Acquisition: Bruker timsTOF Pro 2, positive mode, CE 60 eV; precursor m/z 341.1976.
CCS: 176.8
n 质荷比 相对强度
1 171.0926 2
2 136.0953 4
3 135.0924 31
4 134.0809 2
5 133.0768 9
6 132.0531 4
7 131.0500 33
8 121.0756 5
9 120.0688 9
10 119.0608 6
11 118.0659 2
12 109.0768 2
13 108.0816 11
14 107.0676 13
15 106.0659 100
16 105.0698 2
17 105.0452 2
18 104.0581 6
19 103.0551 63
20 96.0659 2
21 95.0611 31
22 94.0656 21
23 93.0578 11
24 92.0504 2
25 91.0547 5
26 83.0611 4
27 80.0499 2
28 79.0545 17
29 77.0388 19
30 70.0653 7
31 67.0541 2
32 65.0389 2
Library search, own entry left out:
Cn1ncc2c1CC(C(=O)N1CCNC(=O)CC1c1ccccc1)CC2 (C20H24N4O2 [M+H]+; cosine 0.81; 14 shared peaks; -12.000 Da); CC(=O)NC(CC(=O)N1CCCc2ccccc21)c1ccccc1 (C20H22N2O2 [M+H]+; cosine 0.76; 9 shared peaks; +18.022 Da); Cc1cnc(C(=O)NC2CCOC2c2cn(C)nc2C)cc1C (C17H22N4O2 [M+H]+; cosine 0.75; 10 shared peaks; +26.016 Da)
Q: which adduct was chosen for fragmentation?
[M+H]+
Enter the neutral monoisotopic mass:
340.1899
Formula:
C19H24N4O2
Precursor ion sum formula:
C19H25N4O2+
Annotate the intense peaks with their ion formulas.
135.0924 C8H11N2+, 131.0500 C9H7O+, 106.0659 C7H8N+, 103.0551 C8H7+, 95.0611 C5H7N2+
Can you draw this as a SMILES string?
CC(=O)NC(CC(=O)N1CCCC1c1cnn(C)c1)c1ccccc1
